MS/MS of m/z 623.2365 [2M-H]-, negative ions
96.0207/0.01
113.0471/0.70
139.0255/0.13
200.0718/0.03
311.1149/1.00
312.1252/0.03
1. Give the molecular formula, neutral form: C16H16N4O3
2. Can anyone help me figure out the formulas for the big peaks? 311.1149 C16H15N4O3-; 139.0255 C4H3N4O2-; 113.0471 C3H5N4O-
3. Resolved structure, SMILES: COc1ccc2cccc(CC(=O)NCc3n[nH]c(=O)[nH]3)c2c1
4. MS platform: Bruker timsTOF Pro 2
5. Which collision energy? 40 eV
6. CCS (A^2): 236.0
